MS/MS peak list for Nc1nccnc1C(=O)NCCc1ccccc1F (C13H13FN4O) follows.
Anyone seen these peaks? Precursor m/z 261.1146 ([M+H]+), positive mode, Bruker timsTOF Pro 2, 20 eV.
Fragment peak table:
{"moz": [94.0405,103.0546,122.0355,123.0608,243.1046,261.1157],
 "RelativeIntensity": [25,3,33,49,5,100],
 "assignment": ["C4H4N3+","C8H7+","C5H4N3O+","C8H8F+","C13H12FN4+","C13H14FN4O+"]}
